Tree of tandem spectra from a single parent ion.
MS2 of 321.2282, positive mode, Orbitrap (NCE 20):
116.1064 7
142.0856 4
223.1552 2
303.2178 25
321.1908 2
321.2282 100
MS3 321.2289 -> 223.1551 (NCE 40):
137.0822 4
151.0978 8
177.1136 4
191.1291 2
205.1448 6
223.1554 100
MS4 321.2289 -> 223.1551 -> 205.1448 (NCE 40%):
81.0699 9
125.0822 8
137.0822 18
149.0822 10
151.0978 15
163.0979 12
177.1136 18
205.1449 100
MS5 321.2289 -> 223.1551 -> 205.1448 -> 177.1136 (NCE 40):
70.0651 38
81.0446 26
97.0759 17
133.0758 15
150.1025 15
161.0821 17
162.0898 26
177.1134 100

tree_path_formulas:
C17H29N4O2+ -(C6H10O)-> C11H19N4O+ -(H2O)-> C11H17N4+ -(C2H4)-> C9H13N4+
1. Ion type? [M+H]+
2. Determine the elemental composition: C17H28N4O2
3. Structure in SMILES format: N1(c2cc(N(C)CC3(O)CCCC3)ncn2)CCCC(CO)C1
